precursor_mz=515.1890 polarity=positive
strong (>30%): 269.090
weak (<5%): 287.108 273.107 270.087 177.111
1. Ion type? [2M+Na]+
2. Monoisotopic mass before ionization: 246.1004
3. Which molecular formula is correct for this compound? C13H14N2O3
4. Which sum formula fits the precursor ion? C26H28N4NaO6+
5. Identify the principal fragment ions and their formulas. 269.090 C13H14N2NaO3+
6. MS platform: Bruker timsTOF Pro 2
7. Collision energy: 20 eV
